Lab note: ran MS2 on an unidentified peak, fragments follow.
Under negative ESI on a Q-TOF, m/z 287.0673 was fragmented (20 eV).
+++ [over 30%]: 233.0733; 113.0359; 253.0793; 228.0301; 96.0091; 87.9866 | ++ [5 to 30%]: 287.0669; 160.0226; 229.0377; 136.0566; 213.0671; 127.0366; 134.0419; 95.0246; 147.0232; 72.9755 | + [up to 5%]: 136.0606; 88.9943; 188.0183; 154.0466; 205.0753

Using [M-H]-, the arithmetic 287.0673 + 1.0073 gives 288.0746 Da for M.
Accurate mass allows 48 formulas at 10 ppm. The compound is C12H14F2N2O2S (+0.6 ppm, 6 rings plus double bonds).
Going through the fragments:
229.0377 C10H9F2NOS-, loss of C2H4NO
228.0301 C10H8F2NOS-, loss of C2H5NO
147.0232 C4H7N2O2S-, loss of C8H6F2
136.0566 C8H7FN-, loss of C4H6FNO2S
127.0366 C7H5F2-, loss of C5H8N2O2S
88.9943 C2H3NOS-, loss of C10H10F2NO
87.9866 C2H2NOS-, loss of C10H11F2NO
72.9755 C2HOS-, loss of C10H12F2N2O
The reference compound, NC(=O)CSCC(=O)NCCc1cccc(F)c1F, has the formula C12H14F2N2O2S.
